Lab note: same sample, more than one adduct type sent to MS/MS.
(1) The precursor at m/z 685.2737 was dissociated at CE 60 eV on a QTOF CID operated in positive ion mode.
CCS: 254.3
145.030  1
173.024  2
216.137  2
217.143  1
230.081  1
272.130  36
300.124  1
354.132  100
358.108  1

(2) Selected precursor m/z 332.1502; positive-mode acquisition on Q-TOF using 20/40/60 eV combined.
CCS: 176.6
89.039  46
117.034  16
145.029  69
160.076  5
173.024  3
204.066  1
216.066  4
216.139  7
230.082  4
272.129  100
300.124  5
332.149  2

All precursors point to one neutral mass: 331.1422 from 685.2737 as [2M+Na]+, 331.1429 from 332.1502 as [M+H]+.
formula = C18H21NO5
fragments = from the [2M+Na]+ precursor, 354.132 C18H21NNaO5+, 272.130 C16H18NO3+
name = methyl 4-methyl-2-[N-methyl-1-(1-oxo-1H-isochromen-3-yl)formamido]pentanoate
smiles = COC(=O)C(CC(C)C)N(C)C(=O)c1cc2ccccc2c(=O)o1
